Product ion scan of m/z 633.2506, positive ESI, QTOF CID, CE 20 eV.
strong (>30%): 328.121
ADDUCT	[2M+Na]+
FORMULA	C14H19N5OS
FRAGMENTS	328.121 C14H19N5NaOS+
